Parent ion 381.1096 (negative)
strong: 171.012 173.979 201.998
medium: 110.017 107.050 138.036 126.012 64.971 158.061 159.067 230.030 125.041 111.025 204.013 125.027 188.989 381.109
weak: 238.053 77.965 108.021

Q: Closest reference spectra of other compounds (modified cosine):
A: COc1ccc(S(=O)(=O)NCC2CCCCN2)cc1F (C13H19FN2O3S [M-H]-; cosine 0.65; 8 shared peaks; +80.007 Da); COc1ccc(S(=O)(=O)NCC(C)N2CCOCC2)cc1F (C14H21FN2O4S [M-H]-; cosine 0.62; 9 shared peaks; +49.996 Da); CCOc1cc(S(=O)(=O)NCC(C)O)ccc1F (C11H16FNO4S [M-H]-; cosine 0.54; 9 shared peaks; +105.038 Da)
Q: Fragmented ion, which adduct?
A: [M-H]-
Q: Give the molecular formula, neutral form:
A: C18H20F2N2O3S
Q: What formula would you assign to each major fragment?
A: 201.998 C7H5FNO3S-, 173.979 C6H3FO3S-, 171.012 C7H7O3S-, 110.017 C6H3FO-, 107.050 C7H7O-
Q: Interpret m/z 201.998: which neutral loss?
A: C11H14FN
Q: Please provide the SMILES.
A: COc1ccc(S(=O)(=O)NCC2CCN(c3ccc(F)cc3)C2)c(F)c1
Q: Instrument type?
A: Bruker timsTOF Pro 2
Q: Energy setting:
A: 40 eV
Q: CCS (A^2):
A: 190.9
